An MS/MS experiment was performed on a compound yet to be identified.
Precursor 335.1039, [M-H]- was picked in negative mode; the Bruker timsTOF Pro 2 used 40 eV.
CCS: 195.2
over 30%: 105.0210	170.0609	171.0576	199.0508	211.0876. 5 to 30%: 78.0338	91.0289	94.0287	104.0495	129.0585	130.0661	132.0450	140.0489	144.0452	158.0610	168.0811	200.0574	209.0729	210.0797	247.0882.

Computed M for [M-H]-: 335.1039 + 1.0073 = 336.1112
84 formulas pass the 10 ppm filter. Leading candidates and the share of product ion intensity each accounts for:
C19H16N2O4 +0.5 ppm, 100%
C12H16N8O2S -1.5 ppm, 98%
C14H17ClN6O2 +3.0 ppm, 98%
C13H17N6O3P +3.6 ppm, 100%
C9H17FN8O3S -4.9 ppm, 100%
Equal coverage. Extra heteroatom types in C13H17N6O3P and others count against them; C19H16N2O4 stands (+0.5 ppm, RDBE 13).
The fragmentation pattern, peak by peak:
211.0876 C13H11N2O-, loss of C6H4O3
199.0508 C11H7N2O2-, loss of C8H8O2
171.0576 C10H7N2O-, loss of C9H8O3
168.0811 C12H10N-, loss of C7H5NO4
132.0450 C8H6NO-, loss of C11H9NO3
130.0661 C9H8N-, loss of C10H7NO4
129.0585 C9H7N-, loss of C10H8NO4
104.0495 C7H6N-, loss of C12H9NO4
94.0287 C5H4NO-, loss of C14H11NO3
Compound: 6-{benzyl[(furan-2-yl)methyl]carbamoyl}pyridine-2-carboxylic acid. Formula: C19H16N2O4. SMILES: O=C(O)c1cccc(C(=O)N(Cc2ccccc2)Cc2ccco2)n1.
